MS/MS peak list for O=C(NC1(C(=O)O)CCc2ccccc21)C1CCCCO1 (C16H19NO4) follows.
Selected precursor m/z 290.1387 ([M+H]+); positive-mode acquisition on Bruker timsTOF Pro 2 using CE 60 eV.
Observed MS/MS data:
'115.0550' '1.00';
'105.0703' '0.15';
'91.0548' '0.14';
'133.0658' '0.10';
'117.0709' '0.09';
'79.0548' '0.08';
'85.0657' '0.06';
'103.0556' '0.06';
'77.0393' '0.04';
'132.0812' '0.03'
Collision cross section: 245.2
